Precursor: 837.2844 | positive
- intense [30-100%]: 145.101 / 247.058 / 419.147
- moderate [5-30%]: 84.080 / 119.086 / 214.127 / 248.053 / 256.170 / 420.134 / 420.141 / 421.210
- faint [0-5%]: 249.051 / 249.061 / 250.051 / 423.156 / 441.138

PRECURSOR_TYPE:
[2M+H]+
Computed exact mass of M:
418.1385
Give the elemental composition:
C21H26N2O3S2
Fragment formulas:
256.170 C17H22NO+; 145.101 C11H13+; 84.080 C5H10N+
What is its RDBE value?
10
What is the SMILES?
O=C(Cc1ccc2c(c1)CCCC2)N1CCC(NS(=O)(=O)c2cccs2)CC1
Which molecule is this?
N-{1-[2-(5,6,7,8-tetrahydronaphthalen-2-yl)acetyl]piperidin-4-yl}thiophene-2-sulfonamide
Which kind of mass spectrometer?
Bruker timsTOF Pro 2
Collision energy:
60 eV
CCS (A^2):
281.9
